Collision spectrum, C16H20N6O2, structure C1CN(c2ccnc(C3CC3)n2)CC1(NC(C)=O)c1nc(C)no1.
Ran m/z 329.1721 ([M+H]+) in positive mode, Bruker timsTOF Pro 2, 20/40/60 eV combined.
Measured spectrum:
119.061 6
136.088 5
148.088 12
203.130 8
245.141 8
256.120 12
270.136 10
329.174 100
